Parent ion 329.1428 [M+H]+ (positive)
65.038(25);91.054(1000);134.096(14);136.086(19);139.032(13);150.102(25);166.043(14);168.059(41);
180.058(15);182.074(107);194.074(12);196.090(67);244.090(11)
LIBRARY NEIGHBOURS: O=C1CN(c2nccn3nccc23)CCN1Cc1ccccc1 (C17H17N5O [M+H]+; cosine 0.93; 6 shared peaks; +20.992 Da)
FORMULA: C17H20N4OS
FRAGMENTS: 196.090 C9H14N3S+; 182.074 C8H12N3S+; 168.059 C7H10N3S+; 91.054 C7H7+
GROUPS: lactam, thioether, benzene ring, piperazine, pyrimidine
SMILES: CSc1nc(C)cc(N2CCN(Cc3ccccc3)C(=O)C2)n1
NAME: 1-benzyl-4-[6-methyl-2-(methylsulfanyl)pyrimidin-4-yl]piperazin-2-one
INSTRUMENT: Orbitrap ID-X
COLLISION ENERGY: NCE 60%
